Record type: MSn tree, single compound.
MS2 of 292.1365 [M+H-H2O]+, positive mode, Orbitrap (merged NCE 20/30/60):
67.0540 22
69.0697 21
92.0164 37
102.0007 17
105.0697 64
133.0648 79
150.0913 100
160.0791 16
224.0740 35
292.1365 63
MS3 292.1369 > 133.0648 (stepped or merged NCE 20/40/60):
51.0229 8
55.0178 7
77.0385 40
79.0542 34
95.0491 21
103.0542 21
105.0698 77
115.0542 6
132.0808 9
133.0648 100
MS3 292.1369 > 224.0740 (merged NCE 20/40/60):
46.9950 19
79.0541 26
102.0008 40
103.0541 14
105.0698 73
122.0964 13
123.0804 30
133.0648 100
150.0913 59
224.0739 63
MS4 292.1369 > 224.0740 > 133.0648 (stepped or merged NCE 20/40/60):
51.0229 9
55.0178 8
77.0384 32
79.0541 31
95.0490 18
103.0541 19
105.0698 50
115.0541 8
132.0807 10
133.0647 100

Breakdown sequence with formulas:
C16H22NO2S+ -(C7H13NOS)-> C9H9O+
C16H22NO2S+ -(C5H8)-> C11H14NO2S+ -(C2H5NOS)-> C9H9O+
Formula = C16H23NO3S
Smiles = O=C(CSC1CCCC1)NCC1(O)CCCc2occc21
